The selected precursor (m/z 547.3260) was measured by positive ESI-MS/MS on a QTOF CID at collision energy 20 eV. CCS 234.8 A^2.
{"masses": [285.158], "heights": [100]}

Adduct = [2M+Na]+
Formula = C15H22N2O2
Precursor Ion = C30H44N4NaO4+
Fragments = 285.158 C15H22N2NaO2+
